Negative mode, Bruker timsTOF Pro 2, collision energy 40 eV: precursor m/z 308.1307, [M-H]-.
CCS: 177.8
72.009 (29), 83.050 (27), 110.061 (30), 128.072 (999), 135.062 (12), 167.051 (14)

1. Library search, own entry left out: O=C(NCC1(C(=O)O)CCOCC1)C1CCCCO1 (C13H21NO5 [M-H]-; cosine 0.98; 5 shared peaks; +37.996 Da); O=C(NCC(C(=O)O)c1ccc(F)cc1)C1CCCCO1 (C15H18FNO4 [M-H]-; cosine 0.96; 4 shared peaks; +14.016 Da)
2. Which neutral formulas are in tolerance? C16H20FNO4 (+1.1 ppm), C17H16FN5 (-3.2 ppm), C14H20ClN5O (+7.6 ppm), C6H19ClF3N9 (-7.9 ppm); 31 CHNOPSFCl formulas within 10 ppm
3. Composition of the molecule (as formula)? C16H20FNO4
4. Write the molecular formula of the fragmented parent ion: C16H19FNO4-
5. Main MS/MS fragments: 128.072 C6H10NO2-
6. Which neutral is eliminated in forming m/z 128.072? C10H9FO2
7. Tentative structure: O=C(O)C(CNC(=O)C1CCCCO1)Cc1cccc(F)c1
8. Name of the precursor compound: 2-[(3-fluorophenyl)methyl]-3-[(oxan-2-yl)formamido]propanoic acid
